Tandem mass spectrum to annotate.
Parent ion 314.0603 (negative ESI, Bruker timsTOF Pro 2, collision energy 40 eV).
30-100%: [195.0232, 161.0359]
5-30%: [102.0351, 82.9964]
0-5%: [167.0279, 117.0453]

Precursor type [M-H]-; M(neutral) = 314.0603 + 1.0073 = 315.0676 Da.
Elemental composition C15H13N3O3S (-0.6 ppm, RDBE 11), picked from 63 formulas within 10 ppm.
What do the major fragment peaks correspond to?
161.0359 C8H5N2O2-, loss of C7H7NOS
82.9964 C4H3S-, loss of C11H9N3O3
Cleaved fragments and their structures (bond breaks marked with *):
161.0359 *n1c(-c2ccccc2)noc1=O
82.9964 *c1cccs1
What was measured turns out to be c1ccccc1-c1noc(=O)n1CC(=O)NCc1cccs1, i.e. C15H13N3O3S.
